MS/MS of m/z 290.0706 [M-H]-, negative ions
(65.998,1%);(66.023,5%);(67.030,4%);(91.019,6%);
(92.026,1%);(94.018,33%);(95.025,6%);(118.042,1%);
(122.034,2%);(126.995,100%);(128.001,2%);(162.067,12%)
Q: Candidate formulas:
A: C11H17NO6S (+0.7 ppm), C14H14ClN3O2 (+1.5 ppm), C9H17ClF3N3S (-1.7 ppm); 46 CHNOPSFCl formulas within 10 ppm
Q: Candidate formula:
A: C14H14ClN3O2
Q: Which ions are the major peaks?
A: 162.067 C8H8N3O-; 126.995 C6H4ClO-; 95.025 C4H3N2O-; 91.019 C6H3O-; 67.030 C3H3N2-; 66.023 C3H2N2-
Q: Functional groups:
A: amide; benzene ring; pyrrolidine; pyrazole; aryl chloride
Q: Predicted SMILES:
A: O=C(c1cn[nH]c1)N1CCC(Oc2cccc(Cl)c2)C1
Q: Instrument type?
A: Bruker timsTOF Pro 2
Q: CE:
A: 60 eV
Q: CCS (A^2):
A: 176.2
